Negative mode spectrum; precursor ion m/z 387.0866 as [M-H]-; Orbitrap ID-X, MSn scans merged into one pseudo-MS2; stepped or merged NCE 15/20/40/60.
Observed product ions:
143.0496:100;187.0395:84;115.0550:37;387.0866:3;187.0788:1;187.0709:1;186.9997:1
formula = C23H16O6
fragments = 187.0395 C11H7O3-; 143.0496 C10H7O-; 115.0550 C9H7-
name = Pamoic acid
smiles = O=C(O)c1cc2ccccc2c(Cc2c(O)c(C(=O)O)cc3ccccc23)c1O
